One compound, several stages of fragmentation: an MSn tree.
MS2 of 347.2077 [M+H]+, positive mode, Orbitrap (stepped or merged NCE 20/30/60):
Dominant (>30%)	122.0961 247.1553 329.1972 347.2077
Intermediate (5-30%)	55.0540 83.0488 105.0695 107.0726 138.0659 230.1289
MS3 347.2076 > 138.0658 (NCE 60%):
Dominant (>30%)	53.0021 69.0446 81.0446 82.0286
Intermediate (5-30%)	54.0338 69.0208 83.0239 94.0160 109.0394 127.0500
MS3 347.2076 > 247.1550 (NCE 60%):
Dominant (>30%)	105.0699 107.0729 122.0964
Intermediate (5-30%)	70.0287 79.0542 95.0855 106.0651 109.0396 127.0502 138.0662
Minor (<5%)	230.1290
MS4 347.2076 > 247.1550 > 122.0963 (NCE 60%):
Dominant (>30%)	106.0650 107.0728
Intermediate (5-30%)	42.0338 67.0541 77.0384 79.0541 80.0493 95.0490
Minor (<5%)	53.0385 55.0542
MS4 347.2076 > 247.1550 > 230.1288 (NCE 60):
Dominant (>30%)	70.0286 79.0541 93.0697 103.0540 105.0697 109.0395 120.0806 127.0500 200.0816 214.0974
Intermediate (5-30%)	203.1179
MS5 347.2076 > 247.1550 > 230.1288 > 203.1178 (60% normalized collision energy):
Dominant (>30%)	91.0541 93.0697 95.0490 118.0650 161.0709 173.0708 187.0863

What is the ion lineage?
C18H27N4O3+ -(C12H19NO2)-> C6H8N3O+
C18H27N4O3+ -(C5H8O2)-> C13H19N4O+ -(C5H7N3O)-> C8H12N+
C18H27N4O3+ -(C5H8O2)-> C13H19N4O+ -(H3N)-> C13H16N3O+ -(CHN)-> C12H15N2O+
formula: C18H26N4O3
smiles: COc1ccnc(NCC23CC(NC(=O)C4CC4C)(C2)C(C)(C)O3)n1
